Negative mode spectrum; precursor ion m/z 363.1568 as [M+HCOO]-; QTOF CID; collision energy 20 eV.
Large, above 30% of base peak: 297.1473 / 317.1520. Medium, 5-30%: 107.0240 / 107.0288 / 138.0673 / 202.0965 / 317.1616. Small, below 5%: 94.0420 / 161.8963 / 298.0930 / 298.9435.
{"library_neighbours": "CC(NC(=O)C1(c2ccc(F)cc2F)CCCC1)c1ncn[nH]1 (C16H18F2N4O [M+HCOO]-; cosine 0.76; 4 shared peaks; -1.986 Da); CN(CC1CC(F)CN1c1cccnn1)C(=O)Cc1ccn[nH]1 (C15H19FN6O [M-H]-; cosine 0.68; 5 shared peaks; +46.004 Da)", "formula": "C15H19FN6O", "fragments": "317.1520 C15H18FN6O-; 297.1473 C15H17N6O-; 138.0673 C6H8N3O-; 107.0240 C5H3N2O-", "smiles": "CN(CC1CC(F)CN1c1ccncn1)C(=O)Cc1ccn[nH]1", "name": "N-{[(2S,4S)-4-fluoro-1-(pyrimidin-4-yl)pyrrolidin-2-yl]methyl}-N-methyl-2-(1H-pyrazol-5-yl)acetamide"}
